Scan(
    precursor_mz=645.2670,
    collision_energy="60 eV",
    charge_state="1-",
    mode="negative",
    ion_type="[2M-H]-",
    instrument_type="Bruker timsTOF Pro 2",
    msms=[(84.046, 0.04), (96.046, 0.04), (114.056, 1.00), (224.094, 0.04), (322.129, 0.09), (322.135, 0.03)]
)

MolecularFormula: C16H21NO6. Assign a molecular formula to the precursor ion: C32H41N2O12-. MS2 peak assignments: 322.129 C16H20NO6-; 224.094 C11H14NO4-; 114.056 C5H8NO2-; 96.046 C5H6NO-; 84.046 C4H6NO-. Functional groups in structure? carboxylic acid; amide; methoxy; benzene ring. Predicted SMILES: COc1ccc(C(CC(=O)O)NC(=O)C2CCCO2)cc1OC.
